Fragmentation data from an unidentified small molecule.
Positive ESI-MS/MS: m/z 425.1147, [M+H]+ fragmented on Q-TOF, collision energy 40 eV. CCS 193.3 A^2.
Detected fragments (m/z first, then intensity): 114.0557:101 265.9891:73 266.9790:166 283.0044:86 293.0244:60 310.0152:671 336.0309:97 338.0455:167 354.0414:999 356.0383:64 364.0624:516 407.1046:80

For [M+H]+ the neutral molecule weighs 425.1147 - 1.0073 = 424.1074.
Filtering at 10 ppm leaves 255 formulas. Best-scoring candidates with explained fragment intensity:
C16H25ClN2O7S +0.8 ppm, 93%
C13H20N4O12 -0.8 ppm, 93%
C15H25N2O8PS +1.2 ppm, 93%
C19H22Cl2N4O3 +1.2 ppm, 93%
Although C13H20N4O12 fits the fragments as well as C19H22Cl2N4O3 does, the formula is C19H22Cl2N4O3 (+1.2 ppm, RDBE 10).
Key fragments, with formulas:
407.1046 C19H21Cl2N4O2+, loss of water (H2O)
364.0624 C17H16Cl2N3O2+, loss of C2H7NO
354.0414 C15H14Cl2N3O3+, loss of C4H9N
338.0455 C15H14Cl2N3O2+, loss of C4H9NO
336.0309 C15H12Cl2N3O2+, loss of C4H11NO
310.0152 C13H10Cl2N3O2+, loss of C6H13NO
265.9891 C11H6Cl2N3O+, loss of C8H17NO2
114.0557 C5H8NO2+, loss of C14H15Cl2N3O
Parts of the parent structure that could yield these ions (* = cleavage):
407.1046 *CCN1CCN(C(=O)c2ccc(Oc3cccc(Cl)c3Cl)nn2)CC1(C)C
364.0624 *CCN(CC(*)(C)C)C(=O)c1ccc(Oc2cccc(Cl)c2Cl)nn1
338.0455 *N(CC(*)(C)C)C(=O)c1ccc(Oc2cccc(Cl)c2Cl)nn1
336.0309 *N(CC(*)(C)C)C(=O)c1ccc(Oc2cccc(Cl)c2Cl)nn1
Assigned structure c1(C(=O)N2CCN(CCO)C(C)(C)C2)ccc(Oc2cccc(Cl)c2Cl)nn1; molecular formula C19H22Cl2N4O3.
